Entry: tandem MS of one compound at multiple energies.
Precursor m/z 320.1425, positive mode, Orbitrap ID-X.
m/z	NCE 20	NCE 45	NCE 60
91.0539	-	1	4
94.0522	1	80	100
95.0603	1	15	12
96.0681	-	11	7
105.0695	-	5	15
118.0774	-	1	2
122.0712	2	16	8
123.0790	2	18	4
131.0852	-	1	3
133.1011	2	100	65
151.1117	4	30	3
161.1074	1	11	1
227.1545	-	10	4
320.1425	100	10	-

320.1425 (C16H22N3O2S+) dominates at low energy and 94.0522 (C5H6N2+) at high energy.
Adduct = [M+H]+
Fragments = 133.1011 C10H13+; 123.0790 C6H9N3+; 122.0712 C6H8N3+; 96.0681 C5H8N2+; 95.0603 C5H7N2+; 94.0522 C5H6N2+
Formula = C16H21N3O2S
Smiles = Cc1cc(C)c(C)c(S(=O)(=O)N2CCc3nc[nH]c3C2)c1C
Name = 5-(2,3,5,6-TETRAMETHYLBENZENESULFONYL)-1H,4H,5H,6H,7H-IMIDAZO[4,5-C]PYRIDINE
